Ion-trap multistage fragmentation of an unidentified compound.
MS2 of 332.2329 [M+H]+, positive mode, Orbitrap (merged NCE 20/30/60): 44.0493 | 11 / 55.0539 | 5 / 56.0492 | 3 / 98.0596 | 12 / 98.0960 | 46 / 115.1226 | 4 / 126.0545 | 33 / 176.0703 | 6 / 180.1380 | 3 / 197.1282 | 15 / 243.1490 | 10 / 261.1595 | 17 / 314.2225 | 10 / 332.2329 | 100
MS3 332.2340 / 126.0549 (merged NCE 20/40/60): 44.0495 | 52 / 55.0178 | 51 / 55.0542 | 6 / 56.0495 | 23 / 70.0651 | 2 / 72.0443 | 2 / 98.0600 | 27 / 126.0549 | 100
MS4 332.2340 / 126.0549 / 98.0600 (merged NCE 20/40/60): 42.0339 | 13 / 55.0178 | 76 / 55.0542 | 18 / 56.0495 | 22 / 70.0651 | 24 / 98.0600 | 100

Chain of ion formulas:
C19H30N3O2+, minus C13H22N2 gives C6H8NO2+, minus CO gives C5H8NO+
Anyone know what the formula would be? C19H29N3O2. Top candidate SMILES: CC(C)c1ccc(NC(=O)CCC(=O)NCCN2CCCC2)cc1.
